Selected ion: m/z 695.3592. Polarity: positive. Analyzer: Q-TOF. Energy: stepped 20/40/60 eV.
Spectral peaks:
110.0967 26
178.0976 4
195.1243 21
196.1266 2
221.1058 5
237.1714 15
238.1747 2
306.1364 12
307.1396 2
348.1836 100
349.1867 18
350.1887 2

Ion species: [2M+H]+. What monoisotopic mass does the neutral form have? 347.1758. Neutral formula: C17H22FN5O2. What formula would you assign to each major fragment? 348.1836 C17H23FN5O2+; 306.1364 C14H17FN5O2+; 237.1714 C12H21N4O+; 195.1243 C9H15N4O+; 110.0967 C7H12N+. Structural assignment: C1(c2n[nH]c(=O)n2C(C)C)C(C2CC2)CCN1C(=O)c1cc(F)c[nH]1.
